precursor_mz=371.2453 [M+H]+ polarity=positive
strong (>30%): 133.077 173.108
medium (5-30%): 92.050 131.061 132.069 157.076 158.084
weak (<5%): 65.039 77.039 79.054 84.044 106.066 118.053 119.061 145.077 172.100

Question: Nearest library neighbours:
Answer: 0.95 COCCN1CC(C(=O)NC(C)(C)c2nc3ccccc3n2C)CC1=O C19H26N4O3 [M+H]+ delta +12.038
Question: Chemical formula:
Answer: C21H30N4O2
Question: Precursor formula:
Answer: C21H31N4O2+
Question: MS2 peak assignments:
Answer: 173.108 C11H13N2+; 158.084 C10H10N2+; 157.076 C10H9N2+; 133.077 C8H9N2+; 132.069 C8H8N2+; 131.061 C8H7N2+; 119.061 C7H7N2+; 92.050 C6H6N+
Question: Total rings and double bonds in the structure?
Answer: 9
Question: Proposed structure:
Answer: n1(C)c(C(C)(C)NC(=O)C2CC(=O)N(C(CC)CC)C2)nc2ccccc21
Question: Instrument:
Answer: Bruker timsTOF Pro 2
Question: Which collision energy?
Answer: 60 eV
Question: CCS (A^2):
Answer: 187.5
